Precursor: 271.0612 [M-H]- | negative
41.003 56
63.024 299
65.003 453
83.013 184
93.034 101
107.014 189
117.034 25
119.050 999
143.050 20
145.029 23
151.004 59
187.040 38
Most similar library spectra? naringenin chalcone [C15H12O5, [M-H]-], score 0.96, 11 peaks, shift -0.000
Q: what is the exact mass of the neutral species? 272.0685
Formulas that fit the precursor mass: C15H12O5 (0.0 ppm), C13H14F2O2S (+0.8 ppm), C9H18Cl2N2O3 (-3.6 ppm); 20 CHNOPSFCl formulas within 5 ppm
What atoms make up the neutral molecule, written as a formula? C15H12O5
Label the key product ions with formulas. 151.004 C7H3O4-, 119.050 C8H7O-, 107.014 C6H3O2-, 93.034 C6H5O-, 63.024 C5H3-
Identify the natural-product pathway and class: Shikimates and Phenylpropanoids > Flavonoids > Flavanones
Structure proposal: O=C1CC(c2ccc(O)cc2)Oc2cc(O)cc(O)c21
Name: naringenin
Producer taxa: Solanum lycopersicum, Prunus persica, Prunus avium, Helichrysum arenarium and others
Instrument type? Orbitrap ID-X
Which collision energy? NCE 60%
